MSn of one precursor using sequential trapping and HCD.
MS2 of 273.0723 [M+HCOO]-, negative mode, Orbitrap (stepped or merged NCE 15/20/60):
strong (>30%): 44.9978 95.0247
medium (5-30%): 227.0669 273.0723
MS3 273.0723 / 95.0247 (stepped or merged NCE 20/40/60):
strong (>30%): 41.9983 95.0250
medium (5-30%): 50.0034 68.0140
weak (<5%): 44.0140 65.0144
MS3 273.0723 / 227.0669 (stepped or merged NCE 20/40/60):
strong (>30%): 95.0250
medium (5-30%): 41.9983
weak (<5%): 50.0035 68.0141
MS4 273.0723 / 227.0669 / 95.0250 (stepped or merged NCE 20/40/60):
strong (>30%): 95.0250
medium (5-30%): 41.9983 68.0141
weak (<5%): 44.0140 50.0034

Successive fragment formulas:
C10H13N2O7-, minus C6H10O6 gives C4H3N2O-
C10H13N2O7-, minus CH2O2 gives C9H11N2O5-, minus C5H8O4 gives C4H3N2O-
Based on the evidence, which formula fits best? C9H12N2O5
State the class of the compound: Nucleosides, nucleotides, and analogues / Pyrimidine nucleosides
Assigned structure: O=c1ncccn1C1OC(CO)C(O)C1O
Common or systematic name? Zebularine
